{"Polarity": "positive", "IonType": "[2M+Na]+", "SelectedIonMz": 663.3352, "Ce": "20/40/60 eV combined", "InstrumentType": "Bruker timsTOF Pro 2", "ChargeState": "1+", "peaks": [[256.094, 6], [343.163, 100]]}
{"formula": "C17H24N2O4", "smiles": "CN(C)C(=O)CC1(O)CCCN(Cc2cccc3c2OCO3)C1"}
